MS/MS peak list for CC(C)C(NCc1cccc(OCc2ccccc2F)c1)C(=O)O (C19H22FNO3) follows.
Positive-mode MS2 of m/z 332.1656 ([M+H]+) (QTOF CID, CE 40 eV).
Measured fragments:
mz,intensity
109.045,100
215.088,19
159.061,18
187.092,8
197.077,7
167.086,7
172.069,6
177.071,6
195.081,5
196.071,5
165.070,5
200.064,4
Collision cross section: 177.2
